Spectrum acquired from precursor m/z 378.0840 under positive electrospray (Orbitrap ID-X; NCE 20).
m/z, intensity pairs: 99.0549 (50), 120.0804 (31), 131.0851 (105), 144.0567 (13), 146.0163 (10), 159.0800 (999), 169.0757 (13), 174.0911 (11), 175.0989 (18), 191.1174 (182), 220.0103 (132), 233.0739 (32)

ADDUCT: [M+H]+
CANDIDATE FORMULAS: C18H17ClFN3OS (+0.6 ppm), C10H13ClFN9O4 (+1.1 ppm), C18H11N5O5 (+1.9 ppm), C13H17ClF5N3S (+4.1 ppm), C16H8FN9O2 (-4.7 ppm); 67 CHNOPSFCl formulas within 5 ppm
FORMULA: C18H17ClFN3OS
RDBE: 11
CLASS: Benzene and substituted derivatives / Halobenzenes
SMILES: Cc1ccc(C2CC2C(=O)NNC(=S)Nc2ccc(F)c(Cl)c2)cc1
NAME: N-(3-chloro-4-fluorophenyl)-2-{[2-(4-methylphenyl)cyclopropyl]carbonyl}hydrazinecarbothioamide
